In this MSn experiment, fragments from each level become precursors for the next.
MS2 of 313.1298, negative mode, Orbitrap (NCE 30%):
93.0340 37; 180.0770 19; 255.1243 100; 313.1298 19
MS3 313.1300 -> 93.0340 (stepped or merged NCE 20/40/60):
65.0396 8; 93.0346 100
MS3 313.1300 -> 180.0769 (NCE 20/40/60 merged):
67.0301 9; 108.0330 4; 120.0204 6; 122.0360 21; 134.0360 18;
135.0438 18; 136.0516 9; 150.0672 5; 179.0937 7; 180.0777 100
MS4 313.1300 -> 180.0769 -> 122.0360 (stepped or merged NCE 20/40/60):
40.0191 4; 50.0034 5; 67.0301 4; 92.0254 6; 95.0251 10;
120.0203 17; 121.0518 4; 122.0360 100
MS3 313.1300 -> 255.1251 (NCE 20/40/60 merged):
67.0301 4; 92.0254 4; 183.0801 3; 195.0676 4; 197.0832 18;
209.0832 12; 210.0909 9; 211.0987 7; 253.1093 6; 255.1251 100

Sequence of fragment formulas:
C16H17N4O3- -(C10H12N4O2)-> C6H5O-
C16H17N4O3- -(C2H2O2)-> C14H15N4O-
1. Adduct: [M-H]-
2. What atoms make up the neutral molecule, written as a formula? C16H18N4O3
3. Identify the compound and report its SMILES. C(Oc1ccccc1)C(=O)Nc1cnc(N2CCOCC2)nc1
4. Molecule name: N-[2-(MORPHOLIN-4-YL)PYRIMIDIN-5-YL]-2-PHENOXYACETAMIDE
